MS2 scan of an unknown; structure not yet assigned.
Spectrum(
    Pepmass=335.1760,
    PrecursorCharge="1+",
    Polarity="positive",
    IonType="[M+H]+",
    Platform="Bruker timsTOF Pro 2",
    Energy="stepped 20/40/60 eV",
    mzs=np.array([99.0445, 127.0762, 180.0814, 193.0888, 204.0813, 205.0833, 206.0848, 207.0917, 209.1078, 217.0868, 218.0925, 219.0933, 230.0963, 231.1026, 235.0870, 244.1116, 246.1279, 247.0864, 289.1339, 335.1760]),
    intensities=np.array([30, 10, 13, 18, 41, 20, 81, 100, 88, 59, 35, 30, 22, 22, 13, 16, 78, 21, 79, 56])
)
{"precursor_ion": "C21H23N2O2+", "formula": "C21H22N2O2", "groups": "amide; benzene ring; indole", "smiles": "CCOC1CC(C(=O)Nc2c(-c3ccccc3)[nH]c3ccccc23)C1"}
